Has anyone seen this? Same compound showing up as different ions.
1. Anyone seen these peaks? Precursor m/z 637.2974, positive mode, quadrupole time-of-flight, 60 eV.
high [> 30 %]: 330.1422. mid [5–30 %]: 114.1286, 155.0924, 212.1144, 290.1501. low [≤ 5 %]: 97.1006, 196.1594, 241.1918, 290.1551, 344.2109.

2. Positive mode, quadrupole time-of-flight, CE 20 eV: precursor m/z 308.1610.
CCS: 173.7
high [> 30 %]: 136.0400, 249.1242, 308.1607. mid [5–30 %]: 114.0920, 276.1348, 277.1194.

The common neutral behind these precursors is 307.1541 from 637.2974 as [2M+Na]+; 307.1537 from 308.1610 as [M+H]+.
FORMULA: C15H21N3O4
FRAGMENTS: from the [2M+Na]+ precursor, 330.1422 C15H21N3NaO4+, 290.1501 C15H20N3O3+, 114.1286 C7H16N+
NAME: 2-(methoxymethyl)-1-(6-methoxypyridine-3-carbonyl)-N-methylpyrrolidine-2-carboxamide
SMILES: CNC(=O)C1(COC)CCCN1C(=O)c1ccc(OC)nc1
